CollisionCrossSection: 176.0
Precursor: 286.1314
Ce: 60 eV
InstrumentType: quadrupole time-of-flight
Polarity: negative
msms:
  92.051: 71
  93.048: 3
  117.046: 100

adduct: [M-H]-
candidate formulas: C14H17N5O2 (+1.6 ppm), C14H25NOS2 (+3.2 ppm), C9H23FN3O4P (-8.2 ppm), C7H22FN7S2 (+8.6 ppm); 18 CHNOPSFCl formulas within 10 ppm
formula: C14H17N5O2
precursor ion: C14H16N5O2-
fragments: 92.051 C6H6N-
groups: carboxylic acid, secondary amine, benzene ring
smiles: O=C(O)C1(NCc2nnnn2-c2ccccc2)CCCC1
